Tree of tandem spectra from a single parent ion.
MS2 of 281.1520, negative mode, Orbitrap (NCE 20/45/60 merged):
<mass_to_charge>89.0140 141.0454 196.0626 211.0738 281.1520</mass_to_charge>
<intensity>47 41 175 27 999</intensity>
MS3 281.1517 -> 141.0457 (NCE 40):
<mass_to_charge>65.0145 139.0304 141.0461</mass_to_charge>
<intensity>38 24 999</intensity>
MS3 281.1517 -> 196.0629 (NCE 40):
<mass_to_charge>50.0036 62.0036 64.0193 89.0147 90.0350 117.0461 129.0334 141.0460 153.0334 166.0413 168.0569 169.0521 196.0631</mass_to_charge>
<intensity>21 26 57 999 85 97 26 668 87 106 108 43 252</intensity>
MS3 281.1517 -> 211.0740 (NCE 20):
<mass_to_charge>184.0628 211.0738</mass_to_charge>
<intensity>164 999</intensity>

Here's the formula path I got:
C15H17N6- -(C5H11N)-> C10H6N5-
C15H17N6- -(C5H10)-> C10H7N6-
adduct	[M-H]-
formula	C15H18N6
smiles	CCC(CC)Nc1ccc2nnc(-c3ccccn3)n2n1
